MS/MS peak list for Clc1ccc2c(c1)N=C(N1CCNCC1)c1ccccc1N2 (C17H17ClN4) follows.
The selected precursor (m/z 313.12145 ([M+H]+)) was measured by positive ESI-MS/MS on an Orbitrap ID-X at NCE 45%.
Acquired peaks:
DOMINANT [above 30% of base peak]: 70.06503 [C4H8N+] 192.06814 [C13H8N2+] 227.03716 [C13H8ClN2+] 270.07932 [C15H13ClN3+]
INTERMEDIATE [5-30%]: 244.06363 [C13H11ClN3+] 253.05274 [C15H10ClN2+] 296.09501 [C17H15ClN3+] 313.12157 [C17H18ClN4+]
MINOR [below 5%]: 44.04952 [C2H6N+] 71.06028 [C3H7N2+] 229.05306 [C13H10ClN2+]
